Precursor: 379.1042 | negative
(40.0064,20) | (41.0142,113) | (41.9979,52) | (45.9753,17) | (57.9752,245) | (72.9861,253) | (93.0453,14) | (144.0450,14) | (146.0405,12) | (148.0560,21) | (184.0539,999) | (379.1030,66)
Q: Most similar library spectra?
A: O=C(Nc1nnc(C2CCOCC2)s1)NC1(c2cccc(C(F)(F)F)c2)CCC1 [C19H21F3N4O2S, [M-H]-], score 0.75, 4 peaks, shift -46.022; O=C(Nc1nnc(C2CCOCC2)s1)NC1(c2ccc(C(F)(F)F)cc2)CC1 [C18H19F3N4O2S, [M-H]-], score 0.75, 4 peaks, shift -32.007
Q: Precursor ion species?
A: [M-H]-
Q: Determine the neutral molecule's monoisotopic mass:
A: 380.1119
Q: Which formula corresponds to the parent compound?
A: C17H18F2N4O2S
Q: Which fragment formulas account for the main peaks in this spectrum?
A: 41.9979 CNO-; 41.0142 CHN2-
Q: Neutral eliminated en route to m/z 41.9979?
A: C16H17F2N3OS
Q: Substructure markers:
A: 41.9979 = cyanate
Q: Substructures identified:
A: urea; benzene ring; aryl fluoride
Q: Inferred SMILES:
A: O=C(Nc1nnc(C2CCOCC2)s1)NC1CC1c1c(F)cccc1F
Q: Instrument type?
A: Orbitrap ID-X, MSn scans merged into one pseudo-MS2
Q: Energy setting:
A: stepped or merged NCE 20/30/40/60
